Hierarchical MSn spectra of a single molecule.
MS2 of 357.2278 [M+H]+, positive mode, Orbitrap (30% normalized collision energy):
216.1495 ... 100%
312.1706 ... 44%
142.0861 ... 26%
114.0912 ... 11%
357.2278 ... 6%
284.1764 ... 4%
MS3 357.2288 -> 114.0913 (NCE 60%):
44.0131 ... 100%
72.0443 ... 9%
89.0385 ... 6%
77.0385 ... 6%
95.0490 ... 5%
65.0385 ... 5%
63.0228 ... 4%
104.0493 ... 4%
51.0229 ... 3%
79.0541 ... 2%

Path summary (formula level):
C20H29N4O2+ -(C14H17N3O)-> C6H12NO+
1. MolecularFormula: C20H28N4O2
2. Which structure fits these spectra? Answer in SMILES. CCNC(=O)CCCC(=O)N1CCCC(c2nc3ccc(C)cc3[nH]2)C1
